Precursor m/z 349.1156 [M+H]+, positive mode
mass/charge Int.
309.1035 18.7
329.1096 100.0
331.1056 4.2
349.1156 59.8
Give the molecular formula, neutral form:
C18H15F3N2O2
Can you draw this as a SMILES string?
c1(C(=O)Nc2cccc(N3CCCC3=O)c2)ccc(C(F)(F)F)cc1
Instrument:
Orbitrap ID-X
Collision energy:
NCE 20
